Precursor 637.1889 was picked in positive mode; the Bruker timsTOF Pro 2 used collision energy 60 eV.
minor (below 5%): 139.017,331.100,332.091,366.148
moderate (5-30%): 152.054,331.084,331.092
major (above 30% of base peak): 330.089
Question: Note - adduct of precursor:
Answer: [2M+Na]+
Question: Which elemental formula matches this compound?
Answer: C14H17N3O3S
Question: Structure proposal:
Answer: Cc1noc(C2CC(O)CN2C(=O)c2cc(C)sc2C)n1
